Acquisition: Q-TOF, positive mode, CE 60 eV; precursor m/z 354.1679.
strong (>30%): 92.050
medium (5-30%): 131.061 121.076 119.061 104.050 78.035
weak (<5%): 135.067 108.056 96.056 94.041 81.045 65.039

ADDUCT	[M+H]+
CANDIDATE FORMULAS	C17H19N7O2 (+1.7 ppm), C17H27N3OS2 (+3.0 ppm), C10H24N7O5P (+8.4 ppm), C11H23F4N3O5 (+9.2 ppm); 52 CHNOPSFCl formulas within 10 ppm
FORMULA	C17H19N7O2
PRECURSOR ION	C17H20N7O2+
FRAGMENTS	131.061 C8H7N2+, 121.076 C7H9N2+, 92.050 C6H6N+
SMILES	O=C(Nc1cnn(CC2CCCO2)c1)c1cn(Cc2ccccn2)nn1
